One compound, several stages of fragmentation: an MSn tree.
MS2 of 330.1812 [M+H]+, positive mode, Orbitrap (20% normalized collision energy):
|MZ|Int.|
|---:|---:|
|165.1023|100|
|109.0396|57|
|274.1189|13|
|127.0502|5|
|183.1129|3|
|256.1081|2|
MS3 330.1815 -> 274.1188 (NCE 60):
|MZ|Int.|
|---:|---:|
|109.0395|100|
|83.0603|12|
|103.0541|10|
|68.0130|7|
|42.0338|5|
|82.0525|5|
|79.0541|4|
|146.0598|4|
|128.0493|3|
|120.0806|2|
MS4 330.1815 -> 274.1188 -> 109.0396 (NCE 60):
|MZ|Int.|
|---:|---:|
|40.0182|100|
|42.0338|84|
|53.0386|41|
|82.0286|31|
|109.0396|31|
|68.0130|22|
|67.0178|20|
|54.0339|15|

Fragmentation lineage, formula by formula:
C18H24N3O3+ -(C4H8)-> C14H16N3O3+ -(C9H11NO2)-> C5H5N2O+
{"formula": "C18H23N3O3", "smiles": "Cc1c(C(=O)NCC(C(=O)O)c2ccccc2)cnn1C(C)(C)C"}
